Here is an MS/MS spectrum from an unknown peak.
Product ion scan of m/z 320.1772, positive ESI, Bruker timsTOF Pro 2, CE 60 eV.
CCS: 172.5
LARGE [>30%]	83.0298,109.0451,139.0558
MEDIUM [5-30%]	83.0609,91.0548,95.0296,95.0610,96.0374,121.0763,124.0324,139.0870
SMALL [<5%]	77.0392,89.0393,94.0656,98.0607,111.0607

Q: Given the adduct [M+H]+, what is the neutral mass? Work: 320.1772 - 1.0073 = 319.1699 Da.
Tolerance 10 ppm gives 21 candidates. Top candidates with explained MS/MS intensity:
C17H22FN3O2 +1.0 ppm, 100%
C10H22FN9S -1.2 ppm, 100%
C14H23F2N3O3 -2.6 ppm, 100%
C10H19F2N9O +5.8 ppm, 100%
C13H18FN9 +9.4 ppm, 100%
In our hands C17H22FN3O2 and C13H18FN9 covered the product ions equally; we went with C17H22FN3O2 (+1.0 ppm, RDBE 8).
Major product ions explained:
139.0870 C7H11N2O+, loss of C10H12FNO
139.0558 C8H8FO+, loss of C9H15N3O
109.0451 C7H6F+, loss of C10H17N3O2; fluorobenzyl
96.0374 C6H5F+, loss of C11H18N3O2
83.0298 C5H4F+, loss of C12H19N3O2
Proposed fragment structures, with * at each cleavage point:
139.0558 *Cc1cc(F)cc(OC)c1
109.0451 *Cc1cc(*)cc(F)c1
96.0374 *c1cc(*)cc(F)c1
The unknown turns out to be 4-[(3-fluoro-5-methoxyphenyl)methyl]-2-[(4-methyl-1H-pyrazol-1-yl)methyl]morpholine; its formula is C17H22FN3O2 and its SMILES is c1c(CN2CCOC(Cn3cc(C)cn3)C2)cc(F)cc1OC.
